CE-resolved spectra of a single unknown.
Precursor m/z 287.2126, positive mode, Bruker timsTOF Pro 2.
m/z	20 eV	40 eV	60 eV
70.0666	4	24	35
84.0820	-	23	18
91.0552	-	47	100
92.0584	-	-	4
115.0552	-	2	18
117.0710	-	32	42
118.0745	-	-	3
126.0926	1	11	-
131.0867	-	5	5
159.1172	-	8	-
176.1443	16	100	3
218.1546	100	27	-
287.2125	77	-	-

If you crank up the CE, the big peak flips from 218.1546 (C14H20NO+) to 91.0552 (C7H7+).
ADDUCT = [M+H]+
FORMULA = C18H26N2O
SMILES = O=C(CC1CCCN1)N1CCCCC1Cc1ccccc1
